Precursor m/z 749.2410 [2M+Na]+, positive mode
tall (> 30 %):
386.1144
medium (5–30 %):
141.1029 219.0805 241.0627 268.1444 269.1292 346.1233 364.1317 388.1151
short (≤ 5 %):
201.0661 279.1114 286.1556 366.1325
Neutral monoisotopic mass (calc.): 363.1253
Deduce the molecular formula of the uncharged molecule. C17H21N3O4S
Q: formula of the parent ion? C34H42N6NaO8S2+
Identify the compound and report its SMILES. CS(=O)(=O)NCC1CCCCN1C(=O)c1cc(-c2ccccc2)on1
Instrument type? Bruker timsTOF Pro 2
CE: 60 eV
CCS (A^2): 267.8
